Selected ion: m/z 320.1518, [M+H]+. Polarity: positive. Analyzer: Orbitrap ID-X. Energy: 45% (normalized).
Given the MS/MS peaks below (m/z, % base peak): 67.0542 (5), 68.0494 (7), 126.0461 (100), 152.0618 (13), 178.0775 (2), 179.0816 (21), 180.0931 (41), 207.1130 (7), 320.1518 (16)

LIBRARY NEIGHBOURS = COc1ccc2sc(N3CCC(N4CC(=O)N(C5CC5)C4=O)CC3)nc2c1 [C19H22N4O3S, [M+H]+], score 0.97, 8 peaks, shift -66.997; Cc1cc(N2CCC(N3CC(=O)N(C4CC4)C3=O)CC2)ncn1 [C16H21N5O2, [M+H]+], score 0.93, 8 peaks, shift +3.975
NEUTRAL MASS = 319.1445
CANDIDATE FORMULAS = C15H18FN5O2 (+0.2 ppm), C14H25NO5S (-2.6 ppm), C10H21F4N5S (-2.7 ppm), C13H23FN3O3P (-5.0 ppm); 16 CHNOPSFCl formulas within 5 ppm
FORMULA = C15H18FN5O2
FRAGMENTS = 180.0931 C9H11FN3+; 179.0816 C9H11N2O2+; 126.0461 C5H5FN3+
GROUPS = imide; urea; piperidine; pyrimidine; aryl fluoride
SMILES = O=C1CN(C2CCN(c3ncncc3F)CC2)C(=O)N1C1CC1
